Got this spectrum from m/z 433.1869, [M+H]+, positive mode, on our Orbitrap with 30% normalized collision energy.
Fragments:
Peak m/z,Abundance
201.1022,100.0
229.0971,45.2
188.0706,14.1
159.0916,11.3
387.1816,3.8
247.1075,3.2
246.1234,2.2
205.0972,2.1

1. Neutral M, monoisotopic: 432.1798
2. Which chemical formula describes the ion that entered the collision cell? C24H25N4O4+
3. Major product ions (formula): 229.0971 C13H13N2O2+; 201.1022 C12H13N2O+; 188.0706 C11H10NO2+
4. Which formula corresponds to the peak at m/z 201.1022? C12H13N2O+
5. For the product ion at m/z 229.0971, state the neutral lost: C11H12N2O2
6. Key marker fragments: 159.0916 = tryptophan immonium
7. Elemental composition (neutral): C24H24N4O4
8. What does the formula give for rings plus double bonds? 15
9. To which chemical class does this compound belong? Carboxylic acids and derivatives
10. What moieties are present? carboxylic acid, amide, methoxy, benzene ring, indole, pyrazole
11. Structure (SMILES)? COc1ccc(-c2n[nH]c(C)c2CC(=O)NC(Cc2c[nH]c3ccccc23)C(=O)O)cc1
12. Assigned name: (2S)-3-(1H-Indol-3-YL)-2-((2-(3-(4-methoxyphenyl)-5-methyl-1H-pyrazol-4-YL)acetyl)amino)propanoic acid
